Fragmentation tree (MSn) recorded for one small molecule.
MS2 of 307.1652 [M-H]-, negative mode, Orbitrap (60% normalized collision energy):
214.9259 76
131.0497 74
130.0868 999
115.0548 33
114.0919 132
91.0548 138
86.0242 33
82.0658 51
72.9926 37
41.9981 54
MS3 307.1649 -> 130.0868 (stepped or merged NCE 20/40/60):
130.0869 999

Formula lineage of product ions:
C16H23N2O4- -(C10H11NO2)-> C6H12NO2-
1. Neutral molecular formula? C16H24N2O4
2. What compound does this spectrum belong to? Bestatin
3. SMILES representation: CC(C)CC(NC(=O)C(O)C(N)Cc1ccccc1)C(=O)O
4. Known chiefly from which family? Streptomycetaceae
